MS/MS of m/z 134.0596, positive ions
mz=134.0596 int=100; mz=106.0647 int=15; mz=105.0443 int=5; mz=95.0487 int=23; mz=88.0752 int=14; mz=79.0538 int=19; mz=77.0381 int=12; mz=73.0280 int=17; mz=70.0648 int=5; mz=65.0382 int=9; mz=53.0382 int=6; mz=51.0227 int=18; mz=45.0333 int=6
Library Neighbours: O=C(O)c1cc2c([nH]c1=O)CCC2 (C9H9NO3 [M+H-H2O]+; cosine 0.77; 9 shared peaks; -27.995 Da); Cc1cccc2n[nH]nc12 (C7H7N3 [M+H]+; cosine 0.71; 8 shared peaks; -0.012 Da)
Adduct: [M+H-2H2O]+
Candidate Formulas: C6H13F2NS (-1.3 ppm), C8H11NO3 (-2.6 ppm)
Formula: C8H11NO3
Np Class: Alkaloids; Nicotinic acid alkaloids; Pyridine alkaloids
Smiles: Cc1ncc(CO)c(CO)c1O
Name: pyridoxine
Reported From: Homo sapiens, Escherichia coli
Instrument: Orbitrap ID-X
Collision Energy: merged NCE 20/30/60
